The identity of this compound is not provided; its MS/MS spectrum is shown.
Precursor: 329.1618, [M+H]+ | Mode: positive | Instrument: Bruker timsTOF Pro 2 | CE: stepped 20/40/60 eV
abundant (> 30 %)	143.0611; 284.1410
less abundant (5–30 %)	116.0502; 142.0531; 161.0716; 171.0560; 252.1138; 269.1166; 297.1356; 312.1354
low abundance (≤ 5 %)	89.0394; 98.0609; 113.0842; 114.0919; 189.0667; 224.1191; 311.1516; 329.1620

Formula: C17H20N4O3
Name: 2-(methoxymethyl)-1-[4-(1H-pyrrol-1-yl)pyridine-2-carbonyl]pyrrolidine-2-carboxamide
Smiles: COCC1(C(N)=O)CCCN1C(=O)c1cc(-n2cccc2)ccn1
